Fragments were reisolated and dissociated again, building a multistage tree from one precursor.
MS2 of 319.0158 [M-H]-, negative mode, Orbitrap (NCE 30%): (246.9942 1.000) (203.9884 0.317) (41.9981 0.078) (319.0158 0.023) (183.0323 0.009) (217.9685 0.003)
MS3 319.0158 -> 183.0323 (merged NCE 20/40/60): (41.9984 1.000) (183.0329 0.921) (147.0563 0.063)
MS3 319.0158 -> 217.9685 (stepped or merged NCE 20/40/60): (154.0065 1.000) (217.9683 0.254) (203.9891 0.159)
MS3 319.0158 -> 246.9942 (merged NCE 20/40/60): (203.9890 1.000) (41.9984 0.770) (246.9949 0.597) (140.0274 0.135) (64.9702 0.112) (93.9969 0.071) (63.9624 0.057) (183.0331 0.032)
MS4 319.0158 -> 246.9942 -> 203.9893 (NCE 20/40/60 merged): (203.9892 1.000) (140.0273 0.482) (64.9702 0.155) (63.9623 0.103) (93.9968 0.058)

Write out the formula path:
C11H12ClN2O5S- -(C4H7NO2)-> C7H5ClNO3S-
C11H12ClN2O5S- -(C3H4O2)-> C8H8ClN2O3S- -(CHNO)-> C7H7ClNO2S-
formula	C11H13ClN2O5S
smiles	CN(CCC(=O)O)S(=O)(=O)c1cc(Cl)cc(C(N)=O)c1
name	3-(N-methyl-3-carbamoyl-5-chlorobenzenesulfonamido)propanoic acid
